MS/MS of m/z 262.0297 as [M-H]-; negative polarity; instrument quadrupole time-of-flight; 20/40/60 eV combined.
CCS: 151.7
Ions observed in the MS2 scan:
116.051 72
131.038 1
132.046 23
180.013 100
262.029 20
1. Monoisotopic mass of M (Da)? 263.0365
2. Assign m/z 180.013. C8H6NO2S-
3. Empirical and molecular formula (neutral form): C11H9N3O3S
4. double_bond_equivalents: 9
5. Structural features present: aniline nitrogen, nitrile, sulfonamide, benzene ring
6. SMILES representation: Cc1cc(C#N)ccc1S(=O)(=O)Nc1ccon1
7. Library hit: 4-cyano-2-methyl-N-(1,2-oxazol-3-yl)benzene-1-sulfonamide
